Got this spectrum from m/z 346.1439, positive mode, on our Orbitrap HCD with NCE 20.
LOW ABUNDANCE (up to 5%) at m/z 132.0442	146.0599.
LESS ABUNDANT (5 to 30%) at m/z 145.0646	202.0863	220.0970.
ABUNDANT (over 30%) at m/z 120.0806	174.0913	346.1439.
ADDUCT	[M+H]+
FORMULA	C22H19NO3
SMILES	Cc1ccc(N2CC(C(=O)Oc3cccc4ccccc34)CC2=O)cc1
